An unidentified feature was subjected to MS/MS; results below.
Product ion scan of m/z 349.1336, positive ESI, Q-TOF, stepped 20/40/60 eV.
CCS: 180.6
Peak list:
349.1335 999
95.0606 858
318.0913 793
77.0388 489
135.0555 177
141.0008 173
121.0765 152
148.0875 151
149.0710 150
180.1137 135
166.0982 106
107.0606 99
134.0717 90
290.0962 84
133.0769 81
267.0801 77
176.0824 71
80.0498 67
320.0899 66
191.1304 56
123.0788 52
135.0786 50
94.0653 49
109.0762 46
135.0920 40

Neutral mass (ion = [M+H]+): 349.1336 - 1.0073 = 348.1263 Da.
With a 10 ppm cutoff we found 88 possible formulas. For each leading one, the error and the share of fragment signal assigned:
C13H21FN4O4S -1.2 ppm, 98%
C16H20N4O3S +2.0 ppm, 98%
C11H21ClN8OS +4.5 ppm, 98%
Fragment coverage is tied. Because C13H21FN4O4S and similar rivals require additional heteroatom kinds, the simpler C16H20N4O3S is chosen (+2.0 ppm; RDBE 9).
Fragments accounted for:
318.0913 C15H16N3O3S+, loss of methylamine (CH5N)
148.0875 C8H10N3+, loss of C8H11NO3S
141.0008 C6H5O2S+, loss of C10H16N4O
135.0555 C7H7N2O+, loss of C9H14N2O2S
121.0765 C7H9N2+, loss of C9H12N2O3S
95.0606 C5H7N2+, loss of C11H14N2O3S
77.0388 C6H5+, loss of C10H16N4O3S; phenyl
Substructure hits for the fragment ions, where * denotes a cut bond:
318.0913 *C(=O)C1CN(S(=O)(=O)c2ccccc2)CC1c1cnn(C)c1
148.0875 *C1CN(*)CC1c1cnn(C)c1
141.0008 *S(=O)(=O)c1ccccc1
95.0606 *C(*)c1cnn(C)c1
On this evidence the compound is (3R,4S)-1-(benzenesulfonyl)-N-methyl-4-(1-methyl-1H-pyrazol-4-yl)pyrrolidine-3-carboxamide (C16H20N4O3S), SMILES CNC(=O)C1CN(S(=O)(=O)c2ccccc2)CC1c1cnn(C)c1.
